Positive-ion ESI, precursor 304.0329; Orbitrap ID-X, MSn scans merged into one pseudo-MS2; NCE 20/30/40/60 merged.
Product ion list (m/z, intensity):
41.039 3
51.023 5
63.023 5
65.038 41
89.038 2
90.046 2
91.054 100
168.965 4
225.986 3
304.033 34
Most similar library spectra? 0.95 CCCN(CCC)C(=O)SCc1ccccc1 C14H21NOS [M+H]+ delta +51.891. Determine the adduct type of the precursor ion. [M+H]+. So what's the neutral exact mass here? 303.0259. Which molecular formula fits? C15H14BrNO. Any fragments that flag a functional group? 91.054 = benzyl/tropylium. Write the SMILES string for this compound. O=C(Cc1ccccc1Br)NCc1ccccc1.
